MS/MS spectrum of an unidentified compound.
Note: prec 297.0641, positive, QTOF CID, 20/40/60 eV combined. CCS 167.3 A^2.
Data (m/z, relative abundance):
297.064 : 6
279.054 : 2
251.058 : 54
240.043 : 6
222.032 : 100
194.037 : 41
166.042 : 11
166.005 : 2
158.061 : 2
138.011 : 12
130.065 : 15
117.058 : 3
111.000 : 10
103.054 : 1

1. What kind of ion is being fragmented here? [M+H]+
2. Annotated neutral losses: CH2O2 (formic acid (or H2O + CO)) to 251.058; C2H5NO2 (glycine) to 222.032
3. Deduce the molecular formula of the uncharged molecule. C13H13ClN2O4
4. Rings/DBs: 8
5. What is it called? 2-{[1-(3-chlorophenyl)-2-oxopyrrolidin-3-yl]formamido}acetic acid
6. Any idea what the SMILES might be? O=C(O)CNC(=O)C1CCN(c2cccc(Cl)c2)C1=O
